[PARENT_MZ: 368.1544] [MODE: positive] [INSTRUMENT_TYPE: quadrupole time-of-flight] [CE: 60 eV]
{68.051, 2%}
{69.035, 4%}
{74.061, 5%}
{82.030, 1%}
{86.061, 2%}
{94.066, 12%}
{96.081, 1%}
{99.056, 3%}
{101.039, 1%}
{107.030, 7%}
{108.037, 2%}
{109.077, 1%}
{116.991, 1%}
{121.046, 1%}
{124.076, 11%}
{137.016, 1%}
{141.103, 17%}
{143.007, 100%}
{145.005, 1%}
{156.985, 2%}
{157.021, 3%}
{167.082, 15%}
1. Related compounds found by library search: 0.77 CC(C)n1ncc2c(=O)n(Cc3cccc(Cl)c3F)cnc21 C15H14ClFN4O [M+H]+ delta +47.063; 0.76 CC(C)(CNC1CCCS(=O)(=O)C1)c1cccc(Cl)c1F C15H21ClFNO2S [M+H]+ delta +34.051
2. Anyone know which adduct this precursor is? [M+H]+
3. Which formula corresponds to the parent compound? C18H23ClFN3O2
4. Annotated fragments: 167.082 C8H11N2O2+; 157.021 C8H7ClF+; 141.103 C7H13N2O+; 124.076 C7H10NO+; 69.035 C4H5O+
5. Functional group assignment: amide; urea; benzene ring; aryl fluoride; aryl chloride
6. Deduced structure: Clc1cccc(C(C)(C)CNC(=O)N2CC(NC(=O)C3CC3)C2)c1F
